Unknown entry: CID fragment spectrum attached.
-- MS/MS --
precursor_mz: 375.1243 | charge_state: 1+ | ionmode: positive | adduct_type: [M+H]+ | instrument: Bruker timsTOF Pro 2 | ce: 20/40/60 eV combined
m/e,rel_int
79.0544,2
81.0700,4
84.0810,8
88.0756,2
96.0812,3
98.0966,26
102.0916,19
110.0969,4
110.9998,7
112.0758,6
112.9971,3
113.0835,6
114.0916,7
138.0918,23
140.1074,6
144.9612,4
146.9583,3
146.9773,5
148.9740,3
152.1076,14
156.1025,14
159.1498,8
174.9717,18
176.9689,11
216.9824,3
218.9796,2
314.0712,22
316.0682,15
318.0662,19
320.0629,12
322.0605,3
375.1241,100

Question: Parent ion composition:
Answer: C17H25Cl2N2O3+
Question: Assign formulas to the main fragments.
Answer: 314.0712 C15H18Cl2NO2+; 138.0918 C8H12NO+; 98.0966 C6H12N+
Question: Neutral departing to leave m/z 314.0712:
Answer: C2H7NO
Question: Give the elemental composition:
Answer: C17H24Cl2N2O3
Question: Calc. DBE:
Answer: 6
Question: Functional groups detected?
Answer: amide, alcohol, tertiary amine, benzene ring, piperazine, aryl chloride
Question: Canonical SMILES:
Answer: Clc1cc(Cl)ccc1OCCC(=O)N1CC(C)N(CCO)C(C)C1
